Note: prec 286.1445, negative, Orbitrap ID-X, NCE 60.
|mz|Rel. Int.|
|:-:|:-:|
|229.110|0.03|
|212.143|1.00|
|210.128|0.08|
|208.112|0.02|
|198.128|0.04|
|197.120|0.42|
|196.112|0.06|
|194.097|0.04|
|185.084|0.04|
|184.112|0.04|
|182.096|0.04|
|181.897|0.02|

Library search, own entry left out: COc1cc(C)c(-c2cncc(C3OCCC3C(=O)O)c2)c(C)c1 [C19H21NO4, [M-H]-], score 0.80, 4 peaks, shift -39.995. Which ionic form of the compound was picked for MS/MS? [M-H]-. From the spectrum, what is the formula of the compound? C17H21NO3. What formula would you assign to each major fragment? 229.110 C14H15NO2-, 210.128 C15H16N-, 198.128 C14H16N-, 194.097 C14H12N-. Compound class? Indoles and derivatives / Indolyl carboxylic acids and derivatives. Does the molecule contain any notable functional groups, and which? carboxylic acid, benzene ring, indole. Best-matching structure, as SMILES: CCc1cccc2c3c([nH]c12)C(CC)(CC(=O)O)OCC3. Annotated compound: etodolac.
